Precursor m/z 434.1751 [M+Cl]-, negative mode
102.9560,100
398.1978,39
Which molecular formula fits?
C24H25N5O
Identify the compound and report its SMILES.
Cc1cc(C)cc(Nc2c(-c3ccc(N4CCOCC4)cc3)nc3cnccn23)c1
Which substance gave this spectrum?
N-(3,5-DIMETHYLPHENYL)-2-[4-(MORPHOLIN-4-YL)PHENYL]IMIDAZO[1,2-A]PYRAZIN-3-AMINE
Instrument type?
Orbitrap ID-X
CE:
NCE 15/20/60 merged
